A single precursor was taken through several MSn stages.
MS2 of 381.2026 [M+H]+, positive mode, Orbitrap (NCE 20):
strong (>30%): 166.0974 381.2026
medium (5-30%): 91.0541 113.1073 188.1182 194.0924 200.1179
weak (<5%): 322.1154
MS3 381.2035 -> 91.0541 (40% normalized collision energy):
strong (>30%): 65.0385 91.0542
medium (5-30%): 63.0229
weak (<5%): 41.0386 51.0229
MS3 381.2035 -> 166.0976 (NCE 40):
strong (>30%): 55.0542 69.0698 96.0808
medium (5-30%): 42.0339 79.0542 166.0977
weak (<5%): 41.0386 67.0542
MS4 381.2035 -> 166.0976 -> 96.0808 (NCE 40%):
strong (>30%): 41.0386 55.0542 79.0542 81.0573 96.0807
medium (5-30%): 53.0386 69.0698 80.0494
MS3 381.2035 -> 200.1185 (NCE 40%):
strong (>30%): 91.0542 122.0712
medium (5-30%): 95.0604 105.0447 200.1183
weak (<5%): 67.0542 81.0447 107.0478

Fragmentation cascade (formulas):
C20H25N6O2+ -(C13H18N6O2)-> C7H7+
C20H25N6O2+ -(C12H13N3O)-> C8H12N3O+
C20H25N6O2+ -(C8H11N3O2)-> C12H14N3+
{"formula": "C20H24N6O2", "smiles": "Cc1cc(NC(=O)Cn2nc3n(c2=O)CCCCC3)n(Cc2ccccc2)n1"}
